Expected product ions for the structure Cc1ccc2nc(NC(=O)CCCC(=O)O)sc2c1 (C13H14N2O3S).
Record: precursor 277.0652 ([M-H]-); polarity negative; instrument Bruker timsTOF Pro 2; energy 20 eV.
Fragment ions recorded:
69.0355 (41)
113.0247 (105)
163.0334 (1000)
277.0654 (66)
